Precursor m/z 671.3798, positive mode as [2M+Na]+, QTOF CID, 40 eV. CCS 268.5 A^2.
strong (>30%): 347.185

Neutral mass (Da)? 324.1950
What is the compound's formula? C19H24N4O
